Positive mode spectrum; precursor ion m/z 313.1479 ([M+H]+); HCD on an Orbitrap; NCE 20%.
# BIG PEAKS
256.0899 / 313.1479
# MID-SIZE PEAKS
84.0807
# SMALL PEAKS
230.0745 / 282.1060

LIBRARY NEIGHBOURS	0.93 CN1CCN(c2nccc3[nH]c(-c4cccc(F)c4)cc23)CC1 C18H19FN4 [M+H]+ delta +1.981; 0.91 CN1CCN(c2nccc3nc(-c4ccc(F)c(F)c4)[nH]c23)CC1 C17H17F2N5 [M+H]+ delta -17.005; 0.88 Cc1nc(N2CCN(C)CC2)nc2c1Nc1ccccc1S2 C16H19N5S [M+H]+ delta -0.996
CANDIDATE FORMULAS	C17H20N4S (-0.8 ppm), C18H26Cl2 (-1.7 ppm), C19H21ClN2 (+4.2 ppm), C12H24O9 (-4.5 ppm); 16 CHNOPSFCl formulas within 5 ppm
FORMULA	C17H20N4S
FRAGMENTS	256.0899 C14H14N3S+; 84.0807 C5H10N+
CLASS	Organoheterocyclic compounds / Benzodiazepines
GROUPS	tertiary amine, aniline nitrogen, benzene ring, piperazine, thiophene
SMILES	Cc1cc2c(s1)Nc1ccccc1N=C2N1CCN(C)CC1
NAME	olanzapine
